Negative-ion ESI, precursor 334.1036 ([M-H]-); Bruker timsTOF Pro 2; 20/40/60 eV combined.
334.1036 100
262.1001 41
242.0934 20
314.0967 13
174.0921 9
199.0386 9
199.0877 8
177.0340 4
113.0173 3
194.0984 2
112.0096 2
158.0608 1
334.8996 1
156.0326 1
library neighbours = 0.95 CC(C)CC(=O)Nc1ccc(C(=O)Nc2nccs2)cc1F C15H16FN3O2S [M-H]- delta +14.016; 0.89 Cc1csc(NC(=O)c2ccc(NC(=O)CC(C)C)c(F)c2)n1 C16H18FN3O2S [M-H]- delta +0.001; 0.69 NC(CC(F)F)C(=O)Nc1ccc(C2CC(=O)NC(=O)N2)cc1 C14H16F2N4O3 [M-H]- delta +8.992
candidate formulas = C16H18FN3O2S (+1.5 ppm), C16H13N7O2 (-6.6 ppm), C13H19ClF5NO (+10.0 ppm); 67 CHNOPSFCl formulas within 10 ppm
formula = C16H18FN3O2S
precursor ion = C16H17FN3O2S-
fragments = 314.0967 C16H16N3O2S-; 199.0877 C12H11N2O-; 174.0921 C11H12NO-; 113.0173 C4H5N2S-
neutral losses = FH (hydrogen fluoride) to 314.0967
smiles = Cc1cnc(NC(=O)c2ccc(NC(=O)CC(C)C)c(F)c2)s1
